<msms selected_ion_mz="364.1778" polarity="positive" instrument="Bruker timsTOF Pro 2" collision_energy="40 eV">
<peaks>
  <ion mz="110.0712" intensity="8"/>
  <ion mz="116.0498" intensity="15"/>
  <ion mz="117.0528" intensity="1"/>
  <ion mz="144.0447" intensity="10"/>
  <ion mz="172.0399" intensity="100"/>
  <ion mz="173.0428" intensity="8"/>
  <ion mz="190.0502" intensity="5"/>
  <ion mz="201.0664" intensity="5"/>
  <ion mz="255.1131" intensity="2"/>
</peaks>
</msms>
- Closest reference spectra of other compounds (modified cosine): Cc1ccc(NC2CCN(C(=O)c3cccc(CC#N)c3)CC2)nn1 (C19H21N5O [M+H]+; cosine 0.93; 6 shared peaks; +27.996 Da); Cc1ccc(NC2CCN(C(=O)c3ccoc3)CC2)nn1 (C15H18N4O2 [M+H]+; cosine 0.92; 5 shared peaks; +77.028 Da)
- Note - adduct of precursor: [M+H]+
- MONOISOTOPIC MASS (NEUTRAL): 363.1695
- What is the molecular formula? C20H21N5O2
- Best-matching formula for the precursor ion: C20H22N5O2+
- Seeing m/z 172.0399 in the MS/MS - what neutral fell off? C10H16N4
- Give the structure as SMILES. CN(c1cccnn1)C1CCN(C(=O)c2coc(-c3ccccc3)n2)CC1
